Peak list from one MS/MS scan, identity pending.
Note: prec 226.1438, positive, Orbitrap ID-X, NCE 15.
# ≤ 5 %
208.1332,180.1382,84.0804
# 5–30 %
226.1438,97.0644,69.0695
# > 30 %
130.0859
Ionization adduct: [M+H]+
Which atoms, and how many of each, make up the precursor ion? C12H20NO3+
Annotate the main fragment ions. 130.0859 C6H12NO2+, 97.0644 C6H9O+, 84.0804 C5H10N+, 69.0695 C5H9+
Notable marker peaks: 84.0804 = tetrahydropyridinium (piperidine type)
Which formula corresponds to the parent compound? C12H19NO3
Which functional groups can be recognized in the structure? carboxylic acid, amide, piperidine
Structure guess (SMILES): C1(C(=O)O)CCCCN1C(=O)C1CCCC1
